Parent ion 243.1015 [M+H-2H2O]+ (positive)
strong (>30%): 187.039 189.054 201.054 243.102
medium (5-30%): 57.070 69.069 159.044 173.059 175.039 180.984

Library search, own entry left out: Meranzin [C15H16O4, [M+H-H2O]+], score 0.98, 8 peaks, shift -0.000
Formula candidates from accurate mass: C15H18O5 (-0.3 ppm), C10H19ClN4O3 (+2.8 ppm), C16H22S2 (-3.4 ppm), C8H15F5N4O (-4.5 ppm); 12 CHNOPSFCl formulas within 5 ppm
What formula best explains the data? C15H18O5
What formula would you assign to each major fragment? 201.054 C12H9O3+; 189.054 C11H9O3+; 187.039 C11H7O3+; 175.039 C10H7O3+; 173.059 C11H9O2+
Likely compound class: Coumarins and derivatives
Which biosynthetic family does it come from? Shikimates and Phenylpropanoids > Coumarins
SMILES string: COc1ccc2ccc(=O)oc2c1CC(O)C(C)(C)O
Name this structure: Meranzin
In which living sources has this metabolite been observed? Murraya paniculata, Phebalium tuberculosum and 6 more
MS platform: Orbitrap ID-X
Energy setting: NCE 20%
